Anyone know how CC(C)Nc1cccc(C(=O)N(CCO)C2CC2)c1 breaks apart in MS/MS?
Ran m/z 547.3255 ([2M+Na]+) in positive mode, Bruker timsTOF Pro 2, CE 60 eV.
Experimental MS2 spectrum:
160.100 : 3 C10H12N2+
245.163 : 15 C13H22N2NaO+
285.158 : 100 C15H22N2NaO2+
Collision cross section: 234.8
